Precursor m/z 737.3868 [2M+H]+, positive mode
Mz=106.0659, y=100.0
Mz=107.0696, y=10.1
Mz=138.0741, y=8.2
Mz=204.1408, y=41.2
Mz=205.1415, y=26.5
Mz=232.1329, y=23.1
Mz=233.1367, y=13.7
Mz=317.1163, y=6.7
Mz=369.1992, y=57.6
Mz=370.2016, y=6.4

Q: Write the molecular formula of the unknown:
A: C19H26F2N2O3
Q: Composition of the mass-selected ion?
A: C38H53F4N4O6+
Q: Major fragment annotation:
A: 232.1329 C14H18NO2+, 138.0741 C5H10F2NO+
Q: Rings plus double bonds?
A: 7
Q: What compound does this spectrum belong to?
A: N-{4-[2-(6,6-difluoro-1,4-oxazepan-4-yl)-2-oxoethyl]phenyl}-3,3-dimethylbutanamide
Q: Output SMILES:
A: CC(C)(C)CC(=O)Nc1ccc(CC(=O)N2CCOCC(F)(F)C2)cc1
Q: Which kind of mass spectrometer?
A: Bruker timsTOF Pro 2
Q: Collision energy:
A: 60 eV
Q: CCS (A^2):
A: 275.0
